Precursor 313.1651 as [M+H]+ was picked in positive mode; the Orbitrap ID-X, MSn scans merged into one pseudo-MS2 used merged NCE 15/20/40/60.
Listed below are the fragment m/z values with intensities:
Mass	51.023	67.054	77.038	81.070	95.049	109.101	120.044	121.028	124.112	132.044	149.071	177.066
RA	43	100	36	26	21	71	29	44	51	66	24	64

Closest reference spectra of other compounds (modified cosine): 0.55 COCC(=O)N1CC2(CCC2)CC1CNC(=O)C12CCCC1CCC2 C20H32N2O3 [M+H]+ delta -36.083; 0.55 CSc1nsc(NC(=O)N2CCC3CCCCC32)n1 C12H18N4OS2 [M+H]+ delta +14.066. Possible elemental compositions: C14H24ClF3N2 (-0.6 ppm), C14H26F2O3S (+2.4 ppm), C17H20N4O2 (-2.6 ppm), C14H29FO2S2 (-4.7 ppm); 16 CHNOPSFCl formulas within 5 ppm. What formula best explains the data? C17H20N4O2. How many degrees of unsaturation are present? 10. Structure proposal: O=C(Cn1nnc2ccccc2c1=O)NCCC1=CCCCC1.
